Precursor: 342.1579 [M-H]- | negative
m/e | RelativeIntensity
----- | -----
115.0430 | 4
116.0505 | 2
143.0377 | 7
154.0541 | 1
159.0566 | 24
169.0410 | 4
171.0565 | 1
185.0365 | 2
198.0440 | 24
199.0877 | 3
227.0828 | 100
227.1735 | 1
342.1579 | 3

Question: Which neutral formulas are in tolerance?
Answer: C17H21N5O3 (+2.1 ppm), C16H26ClN3O3 (-3.2 ppm), C12H22ClN9O (+4.6 ppm); 41 CHNOPSFCl formulas within 10 ppm
Question: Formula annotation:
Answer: C17H21N5O3
Question: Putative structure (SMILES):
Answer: C(CC)(NC(=O)c1ccccc1-n1ccnn1)C(=O)N1CCOCC1
Question: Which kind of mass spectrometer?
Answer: Bruker timsTOF Pro 2
Question: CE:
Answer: stepped 20/40/60 eV
Question: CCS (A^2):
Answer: 178.9
